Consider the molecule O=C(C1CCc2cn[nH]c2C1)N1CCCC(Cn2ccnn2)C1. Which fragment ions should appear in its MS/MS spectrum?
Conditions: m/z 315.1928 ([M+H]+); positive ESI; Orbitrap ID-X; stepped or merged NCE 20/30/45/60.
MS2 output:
44.0493, 29 C2H6N+ | 56.0492, 6 C3H6N+ | 69.0695, 4 C5H9+ | 70.0647, 4 C4H8N+ | 81.0444, 3 C4H5N2+ | 84.0805, 3 C5H10N+ | 94.0647, 24 C6H8N+ | 96.0805, 4 C6H10N+ | 98.0961, 68 C6H12N+ | 121.0393, 4 C6H5N2O+ | 121.0757, 88 C7H9N2+ | 149.0708, 11 C8H9N2O+ | 167.1292, 100 C8H15N4+ | 246.1603, 13 C14H20N3O+ | 287.1870, 5 | 315.1925, 56 C16H23N6O+
